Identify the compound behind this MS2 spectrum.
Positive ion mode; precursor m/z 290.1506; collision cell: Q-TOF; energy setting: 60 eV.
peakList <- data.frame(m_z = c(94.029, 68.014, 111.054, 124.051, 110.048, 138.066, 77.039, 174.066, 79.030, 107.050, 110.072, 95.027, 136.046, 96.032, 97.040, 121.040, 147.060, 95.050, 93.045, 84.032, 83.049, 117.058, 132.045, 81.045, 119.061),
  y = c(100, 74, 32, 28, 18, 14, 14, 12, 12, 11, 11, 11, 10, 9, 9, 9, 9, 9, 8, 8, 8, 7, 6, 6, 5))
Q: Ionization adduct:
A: [M+H]+
Q: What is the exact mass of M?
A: 289.1426
Q: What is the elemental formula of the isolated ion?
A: C15H20N3O3+
Q: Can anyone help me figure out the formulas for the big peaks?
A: 174.066 C9H8N3O+; 138.066 C6H8N3O+; 124.051 C5H6N3O+; 111.054 C5H7N2O+; 110.048 C5H6N2O+; 94.029 C5H4NO+; 79.030 C4H3N2+; 77.039 C6H5+
Q: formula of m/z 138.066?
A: C6H8N3O+
Q: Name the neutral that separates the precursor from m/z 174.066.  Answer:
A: C6H12O2
Q: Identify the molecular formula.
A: C15H19N3O3
Q: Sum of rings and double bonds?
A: 8
Q: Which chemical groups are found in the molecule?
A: morpholine; furan; pyrimidine
Q: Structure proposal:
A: CCOc1cc(N2CCOC(c3ccc(C)o3)C2)ncn1
